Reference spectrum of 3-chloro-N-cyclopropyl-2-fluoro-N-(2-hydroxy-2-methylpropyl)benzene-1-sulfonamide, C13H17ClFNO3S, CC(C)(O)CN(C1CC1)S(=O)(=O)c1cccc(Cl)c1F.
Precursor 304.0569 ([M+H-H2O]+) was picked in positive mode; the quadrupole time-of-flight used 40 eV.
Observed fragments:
INTENSE | 82.0658 [C5H8N+]
MODERATE | 128.9907 [C6H3ClF+] 96.0813 [C6H10N+] 156.9969 108.0812 [C7H10N+] 68.0500 [C4H6N+] 111.1045 [C7H13N+]
FAINT | 94.0656 [C6H8N+]
Collision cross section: 157.7
